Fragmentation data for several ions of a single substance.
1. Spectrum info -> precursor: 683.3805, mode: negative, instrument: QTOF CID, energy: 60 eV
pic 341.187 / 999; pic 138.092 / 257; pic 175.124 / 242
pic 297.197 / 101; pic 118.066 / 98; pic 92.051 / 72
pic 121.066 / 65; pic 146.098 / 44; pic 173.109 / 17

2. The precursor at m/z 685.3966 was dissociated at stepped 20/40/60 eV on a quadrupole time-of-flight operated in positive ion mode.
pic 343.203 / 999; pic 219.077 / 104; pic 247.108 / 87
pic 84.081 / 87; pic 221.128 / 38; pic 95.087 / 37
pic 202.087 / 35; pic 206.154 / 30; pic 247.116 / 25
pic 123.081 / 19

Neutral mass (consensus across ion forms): 342.1939 from 683.3805 as [2M-H]-, 342.1947 from 685.3966 as [2M+H]+
Q: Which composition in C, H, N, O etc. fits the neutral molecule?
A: C20H26N2O3
Q: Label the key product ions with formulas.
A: from the [2M+H]+ precursor, 343.203 C20H27N2O3+; 247.108 C13H15N2O3+; 221.128 C12H17N2O2+; 219.077 C11H11N2O3+; 84.081 C5H10N+
Q: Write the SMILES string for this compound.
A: O=C(O)c1cccc(NC2CCN(C(=O)C(C3CC3)C3CC3)CC2)c1
